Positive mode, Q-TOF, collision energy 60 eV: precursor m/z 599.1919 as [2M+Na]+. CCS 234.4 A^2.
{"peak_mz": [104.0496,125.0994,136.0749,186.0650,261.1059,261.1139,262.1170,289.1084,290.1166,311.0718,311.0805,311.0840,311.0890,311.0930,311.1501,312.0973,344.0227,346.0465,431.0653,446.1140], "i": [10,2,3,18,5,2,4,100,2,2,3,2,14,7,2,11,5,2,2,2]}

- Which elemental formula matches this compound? C17H12N4O
- Proposed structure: Cc1cccc2c1ncn1c(=O)c(-c3ccccc3)nnc21
